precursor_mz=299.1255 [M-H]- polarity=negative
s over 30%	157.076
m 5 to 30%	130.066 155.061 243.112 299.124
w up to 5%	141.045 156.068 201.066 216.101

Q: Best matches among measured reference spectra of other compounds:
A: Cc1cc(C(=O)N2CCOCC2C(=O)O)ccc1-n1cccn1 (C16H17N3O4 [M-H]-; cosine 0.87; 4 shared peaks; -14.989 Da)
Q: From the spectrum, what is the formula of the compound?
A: C14H16N6O2
Q: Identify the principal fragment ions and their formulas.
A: 157.076 C10H9N2-; 155.061 C10H7N2-; 130.066 C9H8N-
Q: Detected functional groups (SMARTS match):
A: ester, pyridine
Q: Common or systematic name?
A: isopropyl 5-methyl-7-(3-pyridinyl)-4,7-dihydrotetraazolo[1,5-a]pyrimidine-6-carboxylate
Q: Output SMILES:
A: O(C(=O)C1=C(C)Nc2nnnn2C1c1cccnc1)C(C)C
Q: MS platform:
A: Orbitrap ID-X, MSn scans merged into one pseudo-MS2
Q: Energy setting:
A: NCE 20/30/40/60 merged
